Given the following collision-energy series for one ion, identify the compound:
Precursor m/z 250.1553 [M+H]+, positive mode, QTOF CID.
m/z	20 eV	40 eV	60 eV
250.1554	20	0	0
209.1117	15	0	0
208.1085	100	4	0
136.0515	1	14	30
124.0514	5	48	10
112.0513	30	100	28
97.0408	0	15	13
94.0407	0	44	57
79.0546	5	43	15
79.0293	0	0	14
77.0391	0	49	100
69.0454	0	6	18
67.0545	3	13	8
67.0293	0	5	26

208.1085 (C10H14N3O2+) dominates at low energy and 77.0391 (C6H5+) at high energy.
1. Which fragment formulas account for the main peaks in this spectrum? 208.1085 C10H14N3O2+, 136.0515 C6H6N3O+, 124.0514 C5H6N3O+, 97.0408 C4H5N2O+, 94.0407 C4H4N3+, 79.0546 C6H7+, 79.0293 C4H3N2+, 77.0391 C6H5+
2. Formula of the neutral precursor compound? C13H19N3O2
3. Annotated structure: CC(C)Oc1nccnc1N1CC2C(CO)C2C1
4. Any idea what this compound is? [(1R,5S,6R)-3-[3-(propan-2-yloxy)pyrazin-2-yl]-3-azabicyclo[3.1.0]hexan-6-yl]methanol
